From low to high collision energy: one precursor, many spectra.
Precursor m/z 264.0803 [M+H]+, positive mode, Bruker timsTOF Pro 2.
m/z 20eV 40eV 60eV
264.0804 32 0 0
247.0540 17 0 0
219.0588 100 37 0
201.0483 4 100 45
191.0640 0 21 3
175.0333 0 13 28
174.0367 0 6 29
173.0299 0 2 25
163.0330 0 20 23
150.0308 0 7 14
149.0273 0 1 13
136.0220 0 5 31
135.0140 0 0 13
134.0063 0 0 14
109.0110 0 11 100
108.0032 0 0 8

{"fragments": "247.0540 C12H11N2O2S+; 219.0588 C11H11N2OS+; 201.0483 C11H9N2S+; 191.0640 C10H11N2S+; 175.0333 C9H7N2S+; 174.0367 C10H8NS+; 173.0299 C10H7NS+; 163.0330 C8H7N2S+", "formula": "C12H13N3O2S", "smiles": "NC(=O)C1CC(O)CN1c1nc2ccccc2s1"}
